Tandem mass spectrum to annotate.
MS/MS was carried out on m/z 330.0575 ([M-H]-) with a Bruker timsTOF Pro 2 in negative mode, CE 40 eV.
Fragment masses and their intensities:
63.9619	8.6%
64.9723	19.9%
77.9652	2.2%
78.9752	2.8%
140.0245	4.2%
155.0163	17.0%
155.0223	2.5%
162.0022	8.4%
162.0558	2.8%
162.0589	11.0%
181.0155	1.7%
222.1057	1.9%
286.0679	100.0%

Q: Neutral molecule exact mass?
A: 331.0645
Q: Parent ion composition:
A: C14H17ClNO4S-
Q: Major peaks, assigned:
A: 286.0679 C13H17ClNO2S-; 162.0589 C6H12NO2S-; 162.0022 C8H4NOS-; 155.0163 C7H7O2S-; 63.9619 O2S-
Q: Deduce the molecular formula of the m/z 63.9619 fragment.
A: O2S-
Q: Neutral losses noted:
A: CO2 (carbon dioxide) to 286.0679
Q: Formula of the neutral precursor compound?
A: C14H18ClNO4S
Q: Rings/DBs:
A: 6
Q: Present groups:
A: carboxylic acid, sulfonamide, benzene ring, piperidine, aryl chloride
Q: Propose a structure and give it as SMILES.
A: Cc1ccc(Cl)c(S(=O)(=O)N2CCCCC2CC(=O)O)c1
Q: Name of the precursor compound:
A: 2-[1-(2-chloro-5-methylbenzenesulfonyl)piperidin-2-yl]acetic acid
